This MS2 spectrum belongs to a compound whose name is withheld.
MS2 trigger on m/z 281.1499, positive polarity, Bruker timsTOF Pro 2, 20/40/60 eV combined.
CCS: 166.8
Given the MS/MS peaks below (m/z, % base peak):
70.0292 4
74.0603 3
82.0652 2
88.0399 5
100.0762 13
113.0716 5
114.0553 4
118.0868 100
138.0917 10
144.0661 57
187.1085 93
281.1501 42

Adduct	[M+H]+
Formula	C14H20N2O4
Smiles	O=C(NCCOc1ccccc1)N1CCOC(CO)C1
